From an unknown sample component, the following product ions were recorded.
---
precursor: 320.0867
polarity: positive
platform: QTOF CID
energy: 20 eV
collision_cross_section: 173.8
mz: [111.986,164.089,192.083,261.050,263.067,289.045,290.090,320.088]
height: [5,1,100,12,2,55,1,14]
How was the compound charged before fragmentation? [M+H]+
Empirical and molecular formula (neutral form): C15H14FN3O2S
Predicted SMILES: CN1C(=O)CC(NC(=O)c2cscn2)C1c1ccc(F)cc1
